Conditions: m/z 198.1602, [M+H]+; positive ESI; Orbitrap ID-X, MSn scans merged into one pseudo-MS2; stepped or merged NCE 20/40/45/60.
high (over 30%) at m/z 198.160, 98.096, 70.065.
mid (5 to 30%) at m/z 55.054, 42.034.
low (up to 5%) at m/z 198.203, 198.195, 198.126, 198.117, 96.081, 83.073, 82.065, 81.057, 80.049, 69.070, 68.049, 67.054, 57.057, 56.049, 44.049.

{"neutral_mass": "197.1528", "precursor_ion": "C10H20N3O+", "fragments": "98.096 C6H12N+, 96.081 C6H10N+, 70.065 C4H8N+, 55.054 C4H7+, 42.034 C2H4N+", "formula": "C10H19N3O", "rdbe": "3", "groups": "lactam; secondary amine; tertiary amine; piperidine; piperazine", "smiles": "C1NCCN(C2CCCN(C)C2)C1=O", "name": "1-(1-methylpiperidin-3-yl)piperazin-2-one"}
